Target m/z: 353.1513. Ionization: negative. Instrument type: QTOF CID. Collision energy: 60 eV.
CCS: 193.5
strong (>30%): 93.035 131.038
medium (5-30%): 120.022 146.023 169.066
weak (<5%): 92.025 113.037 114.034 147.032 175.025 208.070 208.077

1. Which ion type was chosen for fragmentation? [M-H]-
2. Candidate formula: C20H22N2O4
3. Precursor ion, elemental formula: C20H21N2O4-
4. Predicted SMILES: O=C(NCC(=O)N1CCCC(O)C1)c1ccc(Oc2ccccc2)cc1
